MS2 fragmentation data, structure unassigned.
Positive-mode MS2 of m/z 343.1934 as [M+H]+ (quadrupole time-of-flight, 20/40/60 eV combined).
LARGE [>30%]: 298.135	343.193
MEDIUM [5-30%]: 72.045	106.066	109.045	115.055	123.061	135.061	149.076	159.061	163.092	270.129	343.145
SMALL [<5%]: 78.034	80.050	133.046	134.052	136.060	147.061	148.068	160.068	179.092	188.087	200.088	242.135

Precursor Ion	C19H24FN4O+
Diagnostic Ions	109.045 = fluorobenzyl
Formula	C19H23FN4O
Rdbe	10
Groups	amide; benzene ring; piperidine; aryl fluoride
Name	6-[4-(4-fluoro-2-methylphenyl)piperidin-1-yl]-N,N-dimethylpyridazine-3-carboxamide
Smiles	Cc1cc(F)ccc1C1CCN(c2ccc(C(=O)N(C)C)nn2)CC1
